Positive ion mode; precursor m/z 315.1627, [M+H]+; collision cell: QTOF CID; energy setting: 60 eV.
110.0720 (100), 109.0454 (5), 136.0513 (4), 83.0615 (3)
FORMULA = C17H19FN4O
PRECURSOR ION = C17H20FN4O+
FRAGMENTS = 136.0513 C6H6N3O+, 109.0454 C7H6F+
DIAGNOSTIC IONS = 109.0454 = fluorobenzyl
SMILES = Cc1nnccc1NC(=O)NCC1(c2cccc(F)c2)CCC1
NAME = 3-{[1-(3-fluorophenyl)cyclobutyl]methyl}-1-(3-methylpyridazin-4-yl)urea
